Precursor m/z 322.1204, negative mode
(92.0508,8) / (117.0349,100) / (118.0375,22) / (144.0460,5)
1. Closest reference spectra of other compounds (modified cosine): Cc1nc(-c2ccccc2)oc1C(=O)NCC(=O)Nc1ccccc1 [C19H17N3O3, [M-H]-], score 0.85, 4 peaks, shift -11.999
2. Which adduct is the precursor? [M-H]-
3. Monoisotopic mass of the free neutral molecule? 323.1270
4. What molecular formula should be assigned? C18H17N3O3
5. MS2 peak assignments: 144.0460 C9H6NO-; 117.0349 C8H5O-; 92.0508 C6H6N-
6. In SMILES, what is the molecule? O=C(CCNC(=O)c1coc2ccccc12)NCc1ccccn1
7. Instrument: Bruker timsTOF Pro 2
8. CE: 60 eV
9. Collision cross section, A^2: 175.3
